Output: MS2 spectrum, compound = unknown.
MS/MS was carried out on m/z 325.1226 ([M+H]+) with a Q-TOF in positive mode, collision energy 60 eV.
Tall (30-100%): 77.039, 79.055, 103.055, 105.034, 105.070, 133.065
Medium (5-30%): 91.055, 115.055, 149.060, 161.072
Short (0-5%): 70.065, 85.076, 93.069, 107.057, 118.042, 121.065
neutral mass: 324.1144
precursor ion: C15H21N2O4S+
fragments: 105.070 C8H9+, 103.055 C8H7+, 77.039 C6H5+
diagnostic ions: 91.055 = benzyl/tropylium, 77.039 = phenyl, 70.065 = pyrrolinium (proline/pyrrolidine immonium)
formula: C15H20N2O4S
rdbe: 7
groups: amide; sulfonamide; benzene ring; pyrrolidine
smiles: CC(=O)NC1CCN(S(=O)(=O)c2ccc3c(c2)CCCO3)C1
